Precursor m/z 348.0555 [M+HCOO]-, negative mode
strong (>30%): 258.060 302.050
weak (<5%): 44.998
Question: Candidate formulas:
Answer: C12H14FNO5S (-1.2 ppm), C13H7F2N5O2 (+1.7 ppm), C15H13NO4S (+2.5 ppm), C8H8ClF2N9 (+4.5 ppm); 23 CHNOPSFCl formulas within 5 ppm
Question: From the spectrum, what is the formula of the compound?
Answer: C12H14FNO5S
Question: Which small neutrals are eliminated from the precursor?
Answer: CH2O2 (formic acid from the adduct) to 302.050
Question: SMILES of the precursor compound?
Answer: Cc1cccc(S(=O)(=O)N2CCOC(C(=O)O)C2)c1F
Question: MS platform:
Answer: Orbitrap ID-X
Question: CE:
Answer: NCE 20
